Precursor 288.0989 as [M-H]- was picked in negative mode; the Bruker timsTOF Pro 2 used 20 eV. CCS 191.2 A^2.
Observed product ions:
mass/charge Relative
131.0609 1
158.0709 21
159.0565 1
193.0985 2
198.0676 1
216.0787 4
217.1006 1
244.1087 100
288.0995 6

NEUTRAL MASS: 289.1063
NEUTRAL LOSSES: CO2 (carbon dioxide) to 244.1087
FORMULA: C14H15N3O4
RDBE: 9
GROUPS: carboxylic acid, amide, benzene ring, pyrazole
SMILES: O(CC)CC(=O)Nc1cccc(-n2ccc(C(=O)O)n2)c1
